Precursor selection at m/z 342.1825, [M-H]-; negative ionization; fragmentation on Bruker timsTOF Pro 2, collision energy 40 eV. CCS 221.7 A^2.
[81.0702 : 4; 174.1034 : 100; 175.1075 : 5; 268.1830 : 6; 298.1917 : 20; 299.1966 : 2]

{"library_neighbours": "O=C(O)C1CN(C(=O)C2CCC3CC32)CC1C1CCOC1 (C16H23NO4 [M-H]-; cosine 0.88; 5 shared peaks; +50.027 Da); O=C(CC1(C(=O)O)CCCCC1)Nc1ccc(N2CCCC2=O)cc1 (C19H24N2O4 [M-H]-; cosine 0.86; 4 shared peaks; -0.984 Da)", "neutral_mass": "343.1896", "candidate_formulas": "C19H25N3O3 (+0.5 ppm), C13H31Cl2N5O (-2.3 ppm), C11H30ClN7OS (-6.8 ppm), C11H26FN5O6 (+8.9 ppm); 38 CHNOPSFCl formulas within 10 ppm", "formula": "C19H25N3O3", "fragments": "298.1917 C18H24N3O-; 268.1830 C17H22N3-; 174.1034 C10H12N3-", "groups": "carboxylic acid, pyrrolidine, pyrimidine", "name": "rac-(3R,4R)-1-(2,6-dicyclopropylpyrimidin-4-yl)-4-(oxolan-3-yl)pyrrolidine-3-carboxylic acid", "smiles": "O=C(O)C1CN(c2cc(C3CC3)nc(C3CC3)n2)CC1C1CCOC1"}
